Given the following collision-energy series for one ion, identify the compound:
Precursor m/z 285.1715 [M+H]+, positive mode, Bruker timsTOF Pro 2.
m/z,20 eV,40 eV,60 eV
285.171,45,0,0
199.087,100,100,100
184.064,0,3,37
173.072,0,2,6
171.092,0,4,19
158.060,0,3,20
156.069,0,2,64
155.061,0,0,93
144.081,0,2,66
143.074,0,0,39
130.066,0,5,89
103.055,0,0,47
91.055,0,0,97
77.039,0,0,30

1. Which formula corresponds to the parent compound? C16H20N4O
2. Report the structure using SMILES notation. Cc1ccccc1-n1ncc(C(=O)NC2CCNC2)c1C
